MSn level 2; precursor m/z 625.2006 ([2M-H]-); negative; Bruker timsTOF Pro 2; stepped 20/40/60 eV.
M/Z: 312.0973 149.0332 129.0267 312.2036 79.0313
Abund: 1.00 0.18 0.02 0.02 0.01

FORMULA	C14H14F3N3O2
NAME	N-{[4-(hydroxymethyl)phenyl]methyl}-4-methyl-3-(trifluoromethyl)-1H-pyrazole-5-carboxamide
SMILES	Cc1c(C(F)(F)F)n[nH]c1C(=O)NCc1ccc(CO)cc1
